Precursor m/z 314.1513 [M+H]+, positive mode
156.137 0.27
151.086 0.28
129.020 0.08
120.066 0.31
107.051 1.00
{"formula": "C17H19N3O3", "fragments": "151.086 C8H11N2O+, 129.020 C8H3NO+", "smiles": "COCc1ncc2c(n1)CCN(Cc1ccc(C(=O)O)cc1)C2", "instrument": "Bruker timsTOF Pro 2", "collision_energy": "60 eV", "ccs": "144.9"}
